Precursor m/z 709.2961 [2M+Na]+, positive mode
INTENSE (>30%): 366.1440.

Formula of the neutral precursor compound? C18H21N3O4. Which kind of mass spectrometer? Bruker timsTOF Pro 2. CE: 20 eV. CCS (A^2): 257.3.
